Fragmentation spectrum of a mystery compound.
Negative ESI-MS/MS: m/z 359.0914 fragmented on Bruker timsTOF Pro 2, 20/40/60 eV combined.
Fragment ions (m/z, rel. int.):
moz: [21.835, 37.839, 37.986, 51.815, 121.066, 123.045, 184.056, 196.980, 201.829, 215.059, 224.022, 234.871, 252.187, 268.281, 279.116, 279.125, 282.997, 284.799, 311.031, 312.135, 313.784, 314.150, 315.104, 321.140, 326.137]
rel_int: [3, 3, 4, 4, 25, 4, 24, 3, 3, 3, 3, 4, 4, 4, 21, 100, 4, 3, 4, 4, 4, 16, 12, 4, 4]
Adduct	[M-H]-
Formula	C17H17ClN4O3
Groups	carboxylic acid; amide; benzene ring; pyrrolidine; pyrimidine; aryl chloride
Smiles	O=C(NC(C(=O)O)c1ccccc1)c1nc(N2CCCC2)ncc1Cl
Name	(2S)-2-{[5-chloro-2-(pyrrolidin-1-yl)pyrimidin-4-yl]formamido}-2-phenylacetic acid
